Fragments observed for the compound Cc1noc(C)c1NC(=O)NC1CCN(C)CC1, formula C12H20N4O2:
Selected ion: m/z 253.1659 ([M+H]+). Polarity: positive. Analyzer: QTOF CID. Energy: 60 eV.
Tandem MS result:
m/z:67.0430 int:4 id:C4H5N+
m/z:68.0503 int:15 id:C4H6N+
m/z:69.0700 int:3 id:C5H9+
m/z:70.0656 int:100 id:C4H8N+
m/z:80.0507 int:3 id:C5H6N+
m/z:81.0586 int:3 id:C5H7N+
m/z:82.0657 int:24 id:C5H8N+
m/z:83.0741 int:41 id:C5H9N+
m/z:96.0822 int:48 id:C6H10N+
m/z:98.0978 int:78 id:C6H12N+
CCS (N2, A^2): 159.3
